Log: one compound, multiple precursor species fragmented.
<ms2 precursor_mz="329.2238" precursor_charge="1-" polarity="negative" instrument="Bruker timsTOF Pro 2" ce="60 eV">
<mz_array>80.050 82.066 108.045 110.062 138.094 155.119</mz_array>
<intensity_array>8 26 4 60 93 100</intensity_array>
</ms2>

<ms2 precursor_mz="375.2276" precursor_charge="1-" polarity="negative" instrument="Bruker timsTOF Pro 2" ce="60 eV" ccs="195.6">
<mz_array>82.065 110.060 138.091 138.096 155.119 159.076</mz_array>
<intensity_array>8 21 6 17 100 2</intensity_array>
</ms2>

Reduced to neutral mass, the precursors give 330.2311 from 329.2238 as [M-H]-; 330.2294 from 375.2276 as [M+HCOO]-.
Q: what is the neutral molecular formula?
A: C20H30N2O2
Q: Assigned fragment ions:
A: from the [M-H]- precursor, 155.119 C8H15N2O-, 138.094 C8H12NO-, 110.062 C6H8NO-, 82.066 C5H8N-, 80.050 C5H6N-
Q: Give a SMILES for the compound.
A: C(=O)(CC(C)c1ccc(CC)cc1)NC1(C(=O)NCC)CCCC1
